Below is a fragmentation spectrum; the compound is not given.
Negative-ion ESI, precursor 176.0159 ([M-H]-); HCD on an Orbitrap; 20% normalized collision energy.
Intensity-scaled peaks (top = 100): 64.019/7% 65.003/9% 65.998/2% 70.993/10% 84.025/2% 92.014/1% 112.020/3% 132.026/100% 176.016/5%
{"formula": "C6H5F2NO3", "smiles": "Cc1noc(C(F)F)c1C(=O)O"}
